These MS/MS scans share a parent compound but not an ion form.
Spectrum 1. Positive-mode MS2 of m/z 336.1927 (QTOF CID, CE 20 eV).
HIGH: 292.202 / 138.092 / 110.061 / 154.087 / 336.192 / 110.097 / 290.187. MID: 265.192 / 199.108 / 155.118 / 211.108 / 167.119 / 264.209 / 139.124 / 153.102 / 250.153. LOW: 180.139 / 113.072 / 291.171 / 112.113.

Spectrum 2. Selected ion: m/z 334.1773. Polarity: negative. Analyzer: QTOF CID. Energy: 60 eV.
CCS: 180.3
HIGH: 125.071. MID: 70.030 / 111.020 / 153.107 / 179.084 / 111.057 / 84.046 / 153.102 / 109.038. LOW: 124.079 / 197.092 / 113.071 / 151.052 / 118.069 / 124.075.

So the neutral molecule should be 335.1854 from 336.1927 as [M+H]+; 335.1846 from 334.1773 as [M-H]-.
1. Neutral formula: C17H25N3O4
2. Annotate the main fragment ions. from the [M-H]- precursor, 179.084 C9H11N2O2-, 125.071 C6H9N2O-, 111.057 C5H7N2O-, 84.046 C4H6NO-, 70.030 C3H4NO-
3. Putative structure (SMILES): C1CC1N1C(C(=O)O)CCC1C(=O)NCc1c(CC)noc1CC
